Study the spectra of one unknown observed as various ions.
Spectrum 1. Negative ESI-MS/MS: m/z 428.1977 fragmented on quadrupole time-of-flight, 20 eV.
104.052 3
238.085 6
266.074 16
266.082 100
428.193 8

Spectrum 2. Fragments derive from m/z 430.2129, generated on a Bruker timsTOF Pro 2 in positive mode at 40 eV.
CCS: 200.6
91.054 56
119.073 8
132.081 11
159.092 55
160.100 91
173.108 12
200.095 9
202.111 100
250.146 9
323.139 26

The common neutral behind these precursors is 429.2050 from 428.1977 as [M-H]-, 429.2056 from 430.2129 as [M+H]+.
Question: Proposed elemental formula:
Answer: C26H27N3O3
Question: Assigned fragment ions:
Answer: from the [M-H]- precursor, 266.082 C16H12NO3-, 238.085 C15H12NO2-
Question: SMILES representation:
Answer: O=C(NCc1ccccc1)c1cccc(OCC(=O)N2CCN(c3ccccc3)CC2)c1
Question: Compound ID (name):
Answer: N-benzyl-3-[2-oxo-2-(4-phenylpiperazin-1-yl)ethoxy]benzamide
